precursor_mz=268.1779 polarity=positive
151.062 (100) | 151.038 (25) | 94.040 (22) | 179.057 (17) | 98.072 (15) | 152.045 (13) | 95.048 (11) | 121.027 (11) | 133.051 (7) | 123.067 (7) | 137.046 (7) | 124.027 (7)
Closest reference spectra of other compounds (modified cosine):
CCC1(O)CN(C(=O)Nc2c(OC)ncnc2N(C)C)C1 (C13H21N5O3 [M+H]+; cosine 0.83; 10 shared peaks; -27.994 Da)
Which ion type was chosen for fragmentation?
[M+H]+
Formula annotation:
C12H21N5O2
Assigned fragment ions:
151.062 C6H7N4O+; 151.038 C6H5N3O2+; 94.040 C4H4N3+
Which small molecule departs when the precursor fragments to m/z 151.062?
C6H15NO
Assigned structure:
CCN(CC)C(=O)Nc1c(OC)ncnc1N(C)C
Which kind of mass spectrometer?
Bruker timsTOF Pro 2
Collision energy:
60 eV
Collision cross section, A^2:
160.3
